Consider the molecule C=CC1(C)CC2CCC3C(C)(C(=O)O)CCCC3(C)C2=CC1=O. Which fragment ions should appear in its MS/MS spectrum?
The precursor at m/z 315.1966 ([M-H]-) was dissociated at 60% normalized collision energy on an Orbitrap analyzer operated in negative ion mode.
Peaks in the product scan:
big peaks (30-100%)	163.1127	175.1124	203.1431	243.1737	255.1744	269.1898	271.2054
mid-size peaks (5-30%)	44.9979	65.0029	67.0186	81.0342	97.0657	149.0973	201.1278
